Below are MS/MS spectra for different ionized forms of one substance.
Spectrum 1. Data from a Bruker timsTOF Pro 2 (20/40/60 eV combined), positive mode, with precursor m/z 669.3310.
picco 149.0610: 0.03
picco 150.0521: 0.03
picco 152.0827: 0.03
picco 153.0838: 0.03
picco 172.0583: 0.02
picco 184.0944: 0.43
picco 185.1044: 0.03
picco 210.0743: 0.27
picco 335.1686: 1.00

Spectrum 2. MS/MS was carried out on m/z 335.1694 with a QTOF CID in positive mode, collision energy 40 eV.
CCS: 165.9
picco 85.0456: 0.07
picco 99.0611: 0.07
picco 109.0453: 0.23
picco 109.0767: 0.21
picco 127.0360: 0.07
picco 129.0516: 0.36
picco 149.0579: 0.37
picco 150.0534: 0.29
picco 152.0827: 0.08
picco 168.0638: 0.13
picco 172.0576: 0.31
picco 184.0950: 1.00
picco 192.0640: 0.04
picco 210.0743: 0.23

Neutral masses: 334.1619 from 669.3310 as [2M+H]+, 334.1621 from 335.1694 as [M+H]+.
- What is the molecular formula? C14H21F3N4O2
- Fragment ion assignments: from the [2M+H]+ precursor, 335.1686 C14H22F3N4O2+, 184.0944 C7H13F3NO+
- Known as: N-[2-(1-methyl-1H-pyrazol-4-yl)ethyl]-4-(2,2,2-trifluoro-1-hydroxyethyl)piperidine-1-carboxamide
- Structural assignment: Cn1cc(CCNC(=O)N2CCC(C(O)C(F)(F)F)CC2)cn1
